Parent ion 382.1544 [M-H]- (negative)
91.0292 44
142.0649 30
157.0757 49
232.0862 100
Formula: C24H21N3O2
Smiles: Cc1cc(NC(=O)c2cccn(Cc3ccccc3C)c2=O)c2ccccc2n1
Instrument: Orbitrap ID-X
Collision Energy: NCE 60%
